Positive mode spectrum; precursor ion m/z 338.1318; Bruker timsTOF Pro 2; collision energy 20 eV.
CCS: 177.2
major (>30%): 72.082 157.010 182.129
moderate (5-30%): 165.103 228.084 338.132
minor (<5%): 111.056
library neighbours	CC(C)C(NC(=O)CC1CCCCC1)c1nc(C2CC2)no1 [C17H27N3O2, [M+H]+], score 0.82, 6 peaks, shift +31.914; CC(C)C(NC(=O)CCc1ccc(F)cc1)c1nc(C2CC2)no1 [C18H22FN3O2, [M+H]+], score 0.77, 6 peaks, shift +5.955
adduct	[M+H]+
formula	C16H17F2N3O3
fragments	228.084 C11H12F2NO2+; 182.129 C9H16N3O+; 165.103 C9H13N2O+; 157.010 C7H3F2O2+; 111.056 C5H7N2O+; 72.082 C4H10N+
name	N-[1-(3-cyclopropyl-1,2,4-oxadiazol-5-yl)-2-methylpropyl]-2,4-difluoro-6-hydroxybenzamide
smiles	CC(C)C(NC(=O)c1c(O)cc(F)cc1F)c1nc(C2CC2)no1
